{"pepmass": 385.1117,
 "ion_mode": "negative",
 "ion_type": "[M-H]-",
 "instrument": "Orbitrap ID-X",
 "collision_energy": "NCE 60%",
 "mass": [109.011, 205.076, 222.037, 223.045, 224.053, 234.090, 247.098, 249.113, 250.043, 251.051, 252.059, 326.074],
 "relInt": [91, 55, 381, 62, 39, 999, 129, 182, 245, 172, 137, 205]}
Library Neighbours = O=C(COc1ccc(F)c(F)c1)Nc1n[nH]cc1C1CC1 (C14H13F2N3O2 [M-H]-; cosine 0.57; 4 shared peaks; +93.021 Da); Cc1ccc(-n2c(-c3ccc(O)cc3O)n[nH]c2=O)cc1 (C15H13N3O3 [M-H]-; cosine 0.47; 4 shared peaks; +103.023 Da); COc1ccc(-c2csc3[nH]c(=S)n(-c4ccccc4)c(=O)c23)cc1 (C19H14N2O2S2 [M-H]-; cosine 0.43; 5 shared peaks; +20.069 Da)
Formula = C22H18N4OS
Precursor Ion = C22H17N4OS-
Smiles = CNC(=O)c1ccccc1Sc1ccc2c(C=Cc3ccccn3)n[nH]c2c1
Name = Axitinib
